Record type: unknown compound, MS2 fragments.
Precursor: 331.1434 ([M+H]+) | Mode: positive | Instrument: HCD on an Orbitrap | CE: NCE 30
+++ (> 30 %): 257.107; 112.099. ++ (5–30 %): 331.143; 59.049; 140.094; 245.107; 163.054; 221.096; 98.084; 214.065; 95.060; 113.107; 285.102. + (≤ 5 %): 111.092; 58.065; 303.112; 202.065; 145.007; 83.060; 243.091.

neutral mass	330.1362
precursor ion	C13H23N4O4S+
fragments	257.107 C10H17N4O2S+; 112.099 C6H12N2+; 59.049 C3H7O+
neutral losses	C3H6O2 (C3H6O2 (methyl acetate or propionic acid)) to 257.107
formula	C13H22N4O4S
rdbe	5
groups	amide; sulfonamide; pyrazole
smiles	CCOCC(=O)N1CCCN(S(=O)(=O)c2cnn(C)c2)CC1
